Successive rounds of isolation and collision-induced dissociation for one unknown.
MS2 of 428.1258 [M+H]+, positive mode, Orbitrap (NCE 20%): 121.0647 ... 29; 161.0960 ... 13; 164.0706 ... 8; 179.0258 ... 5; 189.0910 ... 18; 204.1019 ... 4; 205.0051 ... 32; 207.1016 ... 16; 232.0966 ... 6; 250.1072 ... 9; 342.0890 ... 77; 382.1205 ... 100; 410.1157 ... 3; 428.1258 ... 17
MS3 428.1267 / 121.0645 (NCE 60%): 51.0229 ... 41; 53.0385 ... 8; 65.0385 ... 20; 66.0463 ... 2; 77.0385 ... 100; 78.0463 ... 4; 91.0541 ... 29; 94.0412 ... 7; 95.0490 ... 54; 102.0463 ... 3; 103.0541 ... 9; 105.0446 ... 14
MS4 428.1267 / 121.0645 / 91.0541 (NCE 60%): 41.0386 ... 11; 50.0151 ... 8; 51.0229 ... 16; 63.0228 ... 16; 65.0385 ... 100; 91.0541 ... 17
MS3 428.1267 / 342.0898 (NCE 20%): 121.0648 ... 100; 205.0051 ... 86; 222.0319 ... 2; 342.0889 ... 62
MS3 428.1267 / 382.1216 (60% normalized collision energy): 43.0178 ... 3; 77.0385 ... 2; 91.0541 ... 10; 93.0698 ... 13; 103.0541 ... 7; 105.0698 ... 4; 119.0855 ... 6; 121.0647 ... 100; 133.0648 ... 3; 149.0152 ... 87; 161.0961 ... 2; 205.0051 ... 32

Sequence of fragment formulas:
C23H23ClNO5+, minus C15H14ClNO4 gives C8H9O+, minus CH2O gives C7H7+
C23H23ClNO5+, minus C4H6O2 gives C19H17ClNO3+
C23H23ClNO5+, minus CH2O2 gives C22H21ClNO3+
Q: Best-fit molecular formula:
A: C23H22ClNO5
Q: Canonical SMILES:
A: CC(C)(Oc1ccc(CCNC(=O)c2ccc(-c3ccc(Cl)cc3)o2)cc1)C(=O)O
Q: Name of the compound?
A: 2-[4-(2-{[5-(4-chlorophenyl)-2-furoyl]amino}ethyl)phenoxy]-2-methylpropanoic acid
